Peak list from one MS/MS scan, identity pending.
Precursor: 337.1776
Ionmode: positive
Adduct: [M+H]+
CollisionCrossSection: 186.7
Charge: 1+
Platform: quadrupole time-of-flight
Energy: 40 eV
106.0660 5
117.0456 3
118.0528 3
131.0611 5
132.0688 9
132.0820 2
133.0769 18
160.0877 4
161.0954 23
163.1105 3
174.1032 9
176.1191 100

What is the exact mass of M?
336.1699
The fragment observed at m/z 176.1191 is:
C10H14N3+
Single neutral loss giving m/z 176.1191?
C8H7N3O
Write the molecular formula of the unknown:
C18H20N6O
How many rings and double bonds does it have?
12
Compound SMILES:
Cc1nc(C(=O)N2CCCC2c2ccc(N(C)C)nn2)ccc1C#N
